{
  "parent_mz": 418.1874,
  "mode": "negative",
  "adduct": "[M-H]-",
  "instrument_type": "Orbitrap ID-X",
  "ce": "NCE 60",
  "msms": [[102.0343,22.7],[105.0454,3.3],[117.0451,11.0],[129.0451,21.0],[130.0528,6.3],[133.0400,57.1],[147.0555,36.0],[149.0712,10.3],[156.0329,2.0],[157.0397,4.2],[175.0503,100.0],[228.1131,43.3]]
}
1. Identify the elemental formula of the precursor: C23H24N5O3-
2. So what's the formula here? C23H25N5O3
3. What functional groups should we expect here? amide; benzene ring; piperidine; pyrazole
4. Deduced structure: CC(=O)Nc1ccc(NC(=O)Cn2nc(C(=O)N3CCCCC3)c3ccccc32)cc1
5. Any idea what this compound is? N-(4-ACETAMIDOPHENYL)-2-[3-(PIPERIDINE-1-CARBONYL)-1H-INDAZOL-1-YL]ACETAMIDE
